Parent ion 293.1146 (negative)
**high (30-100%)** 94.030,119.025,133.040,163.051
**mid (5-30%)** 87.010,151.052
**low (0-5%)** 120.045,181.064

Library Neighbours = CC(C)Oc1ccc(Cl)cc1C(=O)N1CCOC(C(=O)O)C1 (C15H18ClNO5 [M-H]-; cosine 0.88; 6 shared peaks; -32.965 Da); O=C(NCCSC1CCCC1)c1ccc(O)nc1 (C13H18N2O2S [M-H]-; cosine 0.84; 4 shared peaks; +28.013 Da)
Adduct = [M-H]-
Formula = C14H18N2O5
Fragments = 163.051 C8H7N2O2-; 151.052 C7H7N2O2-; 133.040 C7H5N2O-; 119.025 C6H3N2O-; 94.030 C5H4NO-
Rdbe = 7
Smiles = CC(C)Oc1cccnc1C(=O)N1CCOC(C(=O)O)C1
Instrument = Bruker timsTOF Pro 2
Collision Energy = 40 eV
Ccs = 163.5
